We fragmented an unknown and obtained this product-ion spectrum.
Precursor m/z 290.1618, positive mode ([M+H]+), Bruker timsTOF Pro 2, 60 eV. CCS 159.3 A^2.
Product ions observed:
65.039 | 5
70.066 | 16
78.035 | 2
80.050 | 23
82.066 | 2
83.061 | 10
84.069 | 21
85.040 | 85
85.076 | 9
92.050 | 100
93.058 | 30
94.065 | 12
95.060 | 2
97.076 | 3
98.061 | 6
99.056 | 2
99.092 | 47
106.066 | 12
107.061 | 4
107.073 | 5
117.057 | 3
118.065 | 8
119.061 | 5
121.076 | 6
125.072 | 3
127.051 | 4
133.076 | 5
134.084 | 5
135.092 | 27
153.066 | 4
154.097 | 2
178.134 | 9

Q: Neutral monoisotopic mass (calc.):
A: 289.1539
Q: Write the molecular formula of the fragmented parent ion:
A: C14H20N5O2+
Q: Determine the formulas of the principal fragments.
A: 135.092 C8H11N2+; 99.092 C5H11N2+; 93.058 C6H7N+; 92.050 C6H6N+; 85.040 C3H5N2O+
Q: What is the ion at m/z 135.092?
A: C8H11N2+
Q: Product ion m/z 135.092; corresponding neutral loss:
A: C6H9N3O2
Q: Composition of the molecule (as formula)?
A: C14H19N5O2
Q: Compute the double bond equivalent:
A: 8
Q: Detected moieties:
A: amide; tertiary amine; urea; pyridine; piperazine
Q: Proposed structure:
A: O=C1NCC(C(=O)N2CCN(Cc3ccccn3)CC2)N1
